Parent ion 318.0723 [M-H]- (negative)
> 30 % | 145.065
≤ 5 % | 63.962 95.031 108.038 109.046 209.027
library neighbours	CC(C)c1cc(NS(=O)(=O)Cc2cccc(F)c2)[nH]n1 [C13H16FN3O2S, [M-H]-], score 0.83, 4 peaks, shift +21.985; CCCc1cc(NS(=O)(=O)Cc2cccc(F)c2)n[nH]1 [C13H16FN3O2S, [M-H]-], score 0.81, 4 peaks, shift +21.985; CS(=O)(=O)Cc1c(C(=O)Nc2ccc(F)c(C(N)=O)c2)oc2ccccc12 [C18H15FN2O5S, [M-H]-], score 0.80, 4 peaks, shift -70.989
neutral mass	319.0791
formula	C15H14FN3O2S
fragments	209.027 C8H7N3O2S-
rdbe	10
smiles	n1cc2cc(NS(=O)(=O)Cc3cccc(F)c3)c(C)cc2[nH]1
instrument	Bruker timsTOF Pro 2
collision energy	40 eV
ccs	170.3
